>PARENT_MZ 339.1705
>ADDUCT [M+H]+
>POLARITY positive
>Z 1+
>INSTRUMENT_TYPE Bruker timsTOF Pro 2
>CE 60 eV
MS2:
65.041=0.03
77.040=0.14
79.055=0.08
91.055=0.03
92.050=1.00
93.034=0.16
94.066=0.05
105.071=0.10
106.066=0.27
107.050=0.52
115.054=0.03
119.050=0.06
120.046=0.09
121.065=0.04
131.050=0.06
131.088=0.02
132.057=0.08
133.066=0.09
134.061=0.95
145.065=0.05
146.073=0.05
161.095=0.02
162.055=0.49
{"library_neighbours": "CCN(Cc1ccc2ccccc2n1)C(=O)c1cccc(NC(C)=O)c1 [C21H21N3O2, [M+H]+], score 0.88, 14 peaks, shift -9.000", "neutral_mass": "338.1630", "formula": "C20H22N2O3", "precursor_ion": "C20H23N2O3+", "fragments": "162.055 C9H8NO2+, 134.061 C8H8NO+, 107.050 C7H7O+, 106.066 C7H8N+, 92.050 C6H6N+", "diagnostic_ions": "77.040 = phenyl", "smiles": "CC(=O)Nc1cccc(C(=O)N2CCC(c3ccc(O)cc3)CC2)c1", "name": "N-{3-[4-(4-hydroxyphenyl)piperidine-1-carbonyl]phenyl}acetamide"}
